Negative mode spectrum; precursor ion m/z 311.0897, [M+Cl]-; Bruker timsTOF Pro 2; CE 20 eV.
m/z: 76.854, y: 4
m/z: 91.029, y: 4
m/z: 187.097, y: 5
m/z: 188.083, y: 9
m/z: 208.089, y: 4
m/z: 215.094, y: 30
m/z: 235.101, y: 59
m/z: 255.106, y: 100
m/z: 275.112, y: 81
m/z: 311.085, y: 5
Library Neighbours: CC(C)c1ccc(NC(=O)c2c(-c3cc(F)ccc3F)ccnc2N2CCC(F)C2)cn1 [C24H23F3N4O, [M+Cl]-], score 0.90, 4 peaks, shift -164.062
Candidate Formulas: C11H15F3N4O (+1.8 ppm), C9H20N6S2 (+4.4 ppm), C13H24O2S2 (-5.3 ppm), C6H18F2N6O2S (+8.3 ppm), C11H21ClN4S (+10.0 ppm); 19 CHNOPSFCl formulas within 10 ppm
Formula: C11H15F3N4O
Fragments: 275.112 C11H14F3N4O-; 255.106 C11H13F2N4O-; 235.101 C11H12FN4O-; 215.094 C11H11N4O-; 208.089 C10H11FN3O-; 188.083 C10H10N3O-; 187.097 C10H11N4-; 91.029 C5H3N2-
Smiles: Cn1nccc1CNC(=O)C1CNCC1C(F)(F)F
